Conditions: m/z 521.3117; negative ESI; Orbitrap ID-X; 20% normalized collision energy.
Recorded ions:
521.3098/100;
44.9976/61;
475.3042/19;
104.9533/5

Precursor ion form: [M+HCOO]-. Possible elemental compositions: C26H46F2O3S (-0.2 ppm), C28H44O6 (-0.6 ppm), C24H40F4N4O (-0.7 ppm), C23H45ClN4O4 (+1.2 ppm), C32H44OS (+4.6 ppm); 36 CHNOPSFCl formulas within 5 ppm. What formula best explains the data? C28H44O6. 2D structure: C=C(CC(O)C(C)(O)C1CCC2(O)C3=CC(=O)C4CC(O)C(O)CC4(C)C3CCC12C)C(C)C. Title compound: Ergosta-7,24(28)-dien-6-one, 2,3,14,20,22-pentahydroxy-, (2beta,3beta,5beta,22R)-. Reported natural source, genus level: Polyporus.
